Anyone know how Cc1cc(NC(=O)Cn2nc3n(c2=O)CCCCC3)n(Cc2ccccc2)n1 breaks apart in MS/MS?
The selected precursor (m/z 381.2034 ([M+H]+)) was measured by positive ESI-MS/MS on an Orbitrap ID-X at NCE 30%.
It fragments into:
Peak m/z	intensity	annotation
166.0975	100	C8H12N3O+
91.0540	27	C7H7+
188.1183	19	C11H14N3+
200.1183	12	C12H14N3+
381.2028	7	C20H25N6O2+
113.1071	4
239.0434	3
194.0925	3	C9H12N3O2+
269.1042	3
